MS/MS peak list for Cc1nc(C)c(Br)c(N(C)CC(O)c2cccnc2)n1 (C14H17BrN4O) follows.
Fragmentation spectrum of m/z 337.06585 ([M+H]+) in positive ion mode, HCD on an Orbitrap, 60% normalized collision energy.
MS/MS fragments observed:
216.01343 39 C7H11BrN3+
213.99774 63 C7H9BrN3+
198.10268 79
184.08714 27
174.98682 29
158.08385 52
157.07611 50
135.09172 57 C8H11N2+
134.07132 84 C7H8N3+
122.06008 100 C7H8NO+
119.06039 56 C7H7N2+
108.06822 69 C6H8N2+
106.06515 29 C7H8N+
104.04945 80 C7H6N+
94.06512 81 C6H8N+
80.04945 50 C5H6N+
